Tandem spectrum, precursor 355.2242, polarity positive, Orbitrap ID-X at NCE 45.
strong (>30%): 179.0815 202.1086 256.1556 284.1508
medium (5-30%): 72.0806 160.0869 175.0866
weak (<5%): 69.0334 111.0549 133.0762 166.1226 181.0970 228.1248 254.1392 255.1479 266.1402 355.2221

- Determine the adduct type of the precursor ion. [M+H]+
- Formula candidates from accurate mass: C19H26N6O (+0.3 ppm), C17H35ClO5 (-1.1 ppm), C18H36ClFOS (+2.8 ppm), C24H28F2 (+2.9 ppm), C17H36FO2PS (+3.3 ppm); 19 CHNOPSFCl formulas within 5 ppm
- Composition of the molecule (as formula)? C19H26N6O
- Top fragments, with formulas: 284.1508 C15H18N5O+; 256.1556 C14H18N5+; 228.1248 C12H14N5+; 202.1086 C10H12N5+; 175.0866 C10H11N2O+; 160.0869 C9H10N3+; 72.0806 C4H10N+; 69.0334 C4H5O+
- Proposed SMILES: Cc1cc(C)n(-c2cncc(N3CCC(C(=O)N4CCCC4)CC3)n2)n1
